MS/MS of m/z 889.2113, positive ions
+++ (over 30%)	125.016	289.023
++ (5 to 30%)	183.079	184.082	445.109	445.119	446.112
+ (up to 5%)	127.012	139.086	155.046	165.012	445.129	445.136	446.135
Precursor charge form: [2M+H]+. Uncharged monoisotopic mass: 444.1023. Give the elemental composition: C21H21ClN4O3S. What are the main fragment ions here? 155.046 C6H7N2O3+; 125.016 C7H6Cl+. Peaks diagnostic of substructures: 125.016 = chlorobenzyl. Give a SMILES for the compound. Cc1nn(Cc2ccc(Cl)cc2)c2sc(C(=O)N3CCC4(CC3)COC(=O)N4)cc12. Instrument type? Bruker timsTOF Pro 2. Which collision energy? 60 eV. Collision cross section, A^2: 274.2.
